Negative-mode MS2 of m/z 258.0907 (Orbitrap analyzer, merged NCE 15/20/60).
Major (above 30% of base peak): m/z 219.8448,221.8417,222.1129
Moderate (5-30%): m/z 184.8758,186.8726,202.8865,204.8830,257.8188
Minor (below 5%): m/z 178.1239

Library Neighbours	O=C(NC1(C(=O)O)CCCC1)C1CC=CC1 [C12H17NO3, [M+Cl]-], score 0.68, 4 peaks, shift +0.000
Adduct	[M+Cl]-
Neutral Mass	223.1208
Candidate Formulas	C12H17NO3 (+2.0 ppm), C10H19F2NS (+3.0 ppm), C9H18FNO4 (-3.1 ppm)
Formula	C12H17NO3
Neutral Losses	ClH (hydrogen chloride) to 222.1129
Smiles	OC(=O)C1CCCN(C(=O)C2CC=CC2)C1
